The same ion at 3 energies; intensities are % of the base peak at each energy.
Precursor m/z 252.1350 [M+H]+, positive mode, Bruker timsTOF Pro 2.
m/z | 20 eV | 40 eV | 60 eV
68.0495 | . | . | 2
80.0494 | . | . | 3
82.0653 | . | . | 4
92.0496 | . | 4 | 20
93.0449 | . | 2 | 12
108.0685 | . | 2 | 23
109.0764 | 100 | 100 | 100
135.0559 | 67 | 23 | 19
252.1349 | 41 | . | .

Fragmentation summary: 135.0559 C7H7N2O+, 109.0764 C6H9N2+, 108.0685 C6H8N2+, 93.0449 C5H5N2+, 92.0496 C6H6N+. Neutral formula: C12H17N3O3. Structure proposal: Cc1cc(NC(=O)NC2(CO)CCOC2)ccn1.
